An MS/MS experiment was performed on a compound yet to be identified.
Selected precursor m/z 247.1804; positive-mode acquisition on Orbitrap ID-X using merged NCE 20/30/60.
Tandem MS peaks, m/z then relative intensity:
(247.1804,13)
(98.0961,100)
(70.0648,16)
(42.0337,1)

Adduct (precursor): [M+H]+
neutral_monoisotopic_mass: 246.1732
Determine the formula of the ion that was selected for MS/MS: C15H23N2O+
Fragment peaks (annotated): 98.0961 C6H12N+, 70.0648 C4H8N+
Q: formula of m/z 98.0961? C6H12N+
Mass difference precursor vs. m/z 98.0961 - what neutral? C9H11NO
Formula: C15H22N2O
How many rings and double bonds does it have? 6
Compound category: Organoheterocyclic compounds > Piperidines > Piperidinecarboxylic acids and derivatives
What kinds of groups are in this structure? amide; tertiary amine; benzene ring; piperidine
Proposed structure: Cc1cccc(C)c1NC(=O)C1CCCCN1C
Annotated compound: mepivacaine
